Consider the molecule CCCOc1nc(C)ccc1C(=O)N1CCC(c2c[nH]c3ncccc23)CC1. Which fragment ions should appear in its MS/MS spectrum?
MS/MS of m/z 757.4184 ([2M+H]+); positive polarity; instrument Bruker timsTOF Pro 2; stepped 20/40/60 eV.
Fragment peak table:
136.039 21 (C7H6NO2+); 178.087 38 (C10H12NO2+); 202.132 16 (C12H16N3+); 337.167 22 (C19H21N4O2+); 379.212 100 (C22H27N4O2+)
